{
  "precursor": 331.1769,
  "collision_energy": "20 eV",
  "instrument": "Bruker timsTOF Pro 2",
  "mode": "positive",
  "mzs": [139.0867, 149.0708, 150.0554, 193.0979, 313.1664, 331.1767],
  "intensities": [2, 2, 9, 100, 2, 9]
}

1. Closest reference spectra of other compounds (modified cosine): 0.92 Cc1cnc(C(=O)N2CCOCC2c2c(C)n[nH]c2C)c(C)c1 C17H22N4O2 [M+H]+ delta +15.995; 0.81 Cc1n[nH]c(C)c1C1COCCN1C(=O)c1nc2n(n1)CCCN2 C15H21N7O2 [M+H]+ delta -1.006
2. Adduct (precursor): [M+H]+
3. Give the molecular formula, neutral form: C17H22N4O3
4. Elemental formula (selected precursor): C17H23N4O3+
5. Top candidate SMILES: COc1cc(C)cnc1C(=O)N1CCOCC1c1c(C)n[nH]c1C
